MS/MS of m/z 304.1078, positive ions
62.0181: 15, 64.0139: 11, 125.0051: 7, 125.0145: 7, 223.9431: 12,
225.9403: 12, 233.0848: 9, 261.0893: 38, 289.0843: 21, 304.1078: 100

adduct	[M+H]+
neutral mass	303.1008
candidate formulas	C18H13N3O2 (-0.8 ppm), C13H14ClN7 (+2.0 ppm), C13H13F4N3O (+3.5 ppm), C8H22N3O5PS (-4.1 ppm), C12H24Cl2FNS (+4.8 ppm); 25 CHNOPSFCl formulas within 5 ppm
formula	C18H13N3O2
precursor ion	C18H14N3O2+
groups	methoxy; benzene ring; pyridine
smiles	O=c1[nH]c2ccccc2c2nnc(-c3ccc(OC)cc3)cc12
instrument	Orbitrap ID-X
collision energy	merged NCE 20/45/60
